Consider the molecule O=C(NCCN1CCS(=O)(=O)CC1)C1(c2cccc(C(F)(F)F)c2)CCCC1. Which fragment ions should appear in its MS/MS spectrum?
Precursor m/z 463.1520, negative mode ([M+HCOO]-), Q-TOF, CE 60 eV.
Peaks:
abundant | 213.0902
less abundant | 185.0577, 193.0840, 211.0744
low abundance | 173.0767
